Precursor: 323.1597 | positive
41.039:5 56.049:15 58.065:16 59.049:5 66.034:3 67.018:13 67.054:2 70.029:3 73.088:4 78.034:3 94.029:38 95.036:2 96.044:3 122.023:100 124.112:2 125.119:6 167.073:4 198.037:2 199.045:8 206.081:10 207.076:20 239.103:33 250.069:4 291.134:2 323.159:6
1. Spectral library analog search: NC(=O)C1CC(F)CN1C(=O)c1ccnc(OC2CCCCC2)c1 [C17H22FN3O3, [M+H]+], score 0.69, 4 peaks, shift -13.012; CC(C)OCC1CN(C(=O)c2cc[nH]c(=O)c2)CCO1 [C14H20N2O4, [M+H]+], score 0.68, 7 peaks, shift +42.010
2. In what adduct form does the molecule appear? [M+H]+
3. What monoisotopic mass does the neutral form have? 322.1529
4. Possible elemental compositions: C16H22N2O5 (-1.4 ppm), C15H28FO2PS (-2.3 ppm), C9H19FN8O4 (+3.4 ppm), C16H25ClF2O2 (+4.1 ppm), C17H26N2S2 (-4.1 ppm); 18 CHNOPSFCl formulas within 5 ppm
5. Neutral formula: C16H22N2O5
6. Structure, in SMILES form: COC(=O)CCCNC(=O)c1ccnc(OC2CCOCC2)c1
7. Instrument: Orbitrap ID-X, MSn scans merged into one pseudo-MS2
8. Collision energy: stepped or merged NCE 15/20/30/40/60
